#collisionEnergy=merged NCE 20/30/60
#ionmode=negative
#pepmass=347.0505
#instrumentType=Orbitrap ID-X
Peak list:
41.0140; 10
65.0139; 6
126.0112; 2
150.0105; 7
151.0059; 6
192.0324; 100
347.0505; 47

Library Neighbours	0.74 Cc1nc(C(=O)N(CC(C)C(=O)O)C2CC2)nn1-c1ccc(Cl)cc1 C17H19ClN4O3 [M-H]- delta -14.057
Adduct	[M-H]-
Formula	C16H11ClF2N4O
Smiles	Cc1nc(C(=O)Nc2cc(F)cc(F)c2)nn1-c1cccc(Cl)c1
